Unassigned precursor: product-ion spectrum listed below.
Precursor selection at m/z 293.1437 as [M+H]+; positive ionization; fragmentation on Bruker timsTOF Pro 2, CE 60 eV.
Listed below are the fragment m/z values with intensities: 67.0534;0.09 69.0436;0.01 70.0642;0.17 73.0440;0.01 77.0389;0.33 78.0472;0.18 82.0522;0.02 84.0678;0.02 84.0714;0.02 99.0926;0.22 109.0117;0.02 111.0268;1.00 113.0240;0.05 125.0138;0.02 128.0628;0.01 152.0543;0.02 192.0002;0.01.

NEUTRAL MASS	292.1358
FRAGMENTS	111.0268 C6H7S+; 99.0926 C5H11N2+; 78.0472 C6H6+; 70.0642 C4H8N+; 67.0534 C5H7+
FORMULA	C14H20N4OS
SMILES	Cc1nnc(CN2CCN(C(C)c3ccsc3)CC2)o1
